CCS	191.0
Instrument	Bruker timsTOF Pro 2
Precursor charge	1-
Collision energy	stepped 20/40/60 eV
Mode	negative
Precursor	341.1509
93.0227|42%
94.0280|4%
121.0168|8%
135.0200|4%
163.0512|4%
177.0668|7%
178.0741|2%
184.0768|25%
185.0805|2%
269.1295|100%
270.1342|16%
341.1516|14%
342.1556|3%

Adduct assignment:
[M-H]-
From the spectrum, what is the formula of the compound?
C19H22N2O4
What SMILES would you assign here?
CC(C)N(CCC(=O)O)C(=O)c1ccc(OCc2ccccc2)nc1
